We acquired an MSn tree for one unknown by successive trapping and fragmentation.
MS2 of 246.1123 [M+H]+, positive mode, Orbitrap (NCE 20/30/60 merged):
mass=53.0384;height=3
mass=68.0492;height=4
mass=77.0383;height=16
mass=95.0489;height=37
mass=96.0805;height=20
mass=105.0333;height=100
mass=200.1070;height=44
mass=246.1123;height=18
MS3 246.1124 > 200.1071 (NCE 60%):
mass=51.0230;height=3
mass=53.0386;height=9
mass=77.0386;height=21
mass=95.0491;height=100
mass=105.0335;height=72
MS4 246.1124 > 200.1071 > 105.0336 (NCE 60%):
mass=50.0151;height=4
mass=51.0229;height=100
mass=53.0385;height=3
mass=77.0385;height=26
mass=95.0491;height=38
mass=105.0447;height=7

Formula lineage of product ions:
C14H16NO3+ -(CH2O2)-> C13H14NO+ -(C6H9N)-> C7H5O+
{"formula": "C14H15NO3", "smiles": "O=C(O)C1C2CCC(C2)N1C(=O)c1ccccc1"}
